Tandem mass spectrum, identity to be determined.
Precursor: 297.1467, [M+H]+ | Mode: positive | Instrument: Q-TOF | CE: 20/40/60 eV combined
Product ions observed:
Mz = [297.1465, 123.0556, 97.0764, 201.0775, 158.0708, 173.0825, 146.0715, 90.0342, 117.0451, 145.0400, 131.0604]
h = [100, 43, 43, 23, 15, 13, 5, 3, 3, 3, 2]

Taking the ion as [M+H]+, the neutral mass is 297.1467 - 1.0073 = 296.1394 Da.
Entry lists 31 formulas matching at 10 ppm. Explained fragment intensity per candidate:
C12H17FN6O2 -0.9 ppm, 75%
C13H21N4O2P -2.7 ppm, 75%
C15H16N6O +2.9 ppm, 90%
C12H20N6OS -8.5 ppm, 75%
Consensus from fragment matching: C15H16N6O (+2.9 ppm error, RDBE 11).
Given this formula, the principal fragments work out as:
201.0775 C10H9N4O+, loss of C5H8N2
173.0825 C9H9N4+, loss of C6H8N2O
158.0708 C9H8N3+, loss of C6H9N3O
146.0715 C8H8N3+, loss of C7H9N3O
123.0556 C6H7N2O+, loss of C9H10N4
97.0764 C5H9N2+, loss of C10H8N4O
90.0342 C6H4N+, loss of C9H13N5O
Record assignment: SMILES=Cc1cc(C(=O)Nc2cccc(-c3ncn(C)n3)c2)n(C)n1; formula=C15H16N6O
